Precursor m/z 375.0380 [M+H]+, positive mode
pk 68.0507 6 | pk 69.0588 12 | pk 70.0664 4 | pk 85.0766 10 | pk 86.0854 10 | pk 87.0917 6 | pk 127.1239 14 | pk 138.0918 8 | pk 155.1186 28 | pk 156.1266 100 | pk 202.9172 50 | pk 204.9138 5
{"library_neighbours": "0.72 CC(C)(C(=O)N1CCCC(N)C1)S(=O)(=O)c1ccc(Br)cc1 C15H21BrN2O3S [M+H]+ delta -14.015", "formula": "C14H19BrN2O3S", "fragments": "202.9172 C6H4BrOS+; 156.1266 C8H16N2O+; 155.1186 C8H15N2O+; 138.0918 C8H12NO+; 127.1239 C7H15N2+; 86.0854 C4H10N2+; 85.0766 C4H9N2+; 69.0588 C4H7N+", "smiles": "CC(C)(C(=O)N1CCC(N)C1)S(=O)(=O)c1ccc(Br)cc1", "instrument": "Bruker timsTOF Pro 2", "collision_energy": "40 eV", "ccs": "177.3"}
